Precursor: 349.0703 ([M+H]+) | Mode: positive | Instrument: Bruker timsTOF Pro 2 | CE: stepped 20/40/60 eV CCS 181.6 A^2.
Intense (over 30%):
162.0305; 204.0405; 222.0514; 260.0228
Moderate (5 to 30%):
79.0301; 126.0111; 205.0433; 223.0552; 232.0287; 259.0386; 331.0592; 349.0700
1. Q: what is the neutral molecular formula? C15H13ClN4O4
2. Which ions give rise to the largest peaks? 331.0592 C15H12ClN4O3+, 260.0228 C12H7ClN3O2+, 259.0386 C12H8ClN4O+, 232.0287 C11H7ClN3O+, 222.0514 C9H8N3O4+, 204.0405 C9H6N3O3+, 162.0305 C7H4N3O2+, 126.0111 C6H5ClN+
3. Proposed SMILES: c1cc(NC(=O)c2nccnc2C(=O)NCCC(=O)O)ccc1Cl
